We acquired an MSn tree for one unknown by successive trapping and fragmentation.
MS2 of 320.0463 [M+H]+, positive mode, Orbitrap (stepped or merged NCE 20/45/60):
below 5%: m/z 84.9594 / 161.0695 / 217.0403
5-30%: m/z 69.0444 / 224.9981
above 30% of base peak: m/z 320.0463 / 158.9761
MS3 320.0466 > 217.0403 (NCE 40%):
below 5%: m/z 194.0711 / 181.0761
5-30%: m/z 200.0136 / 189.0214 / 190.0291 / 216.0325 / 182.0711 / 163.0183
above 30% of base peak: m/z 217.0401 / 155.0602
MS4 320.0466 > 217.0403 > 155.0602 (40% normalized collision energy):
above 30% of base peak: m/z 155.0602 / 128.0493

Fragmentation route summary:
C14H12Cl2N5+ -(C3H4ClN2)-> C11H8ClN3+
Q: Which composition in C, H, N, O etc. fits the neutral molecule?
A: C14H11Cl2N5
Q: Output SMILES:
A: Clc1ccc(CNc2cc(-n3ccnc3)ncn2)c(Cl)c1
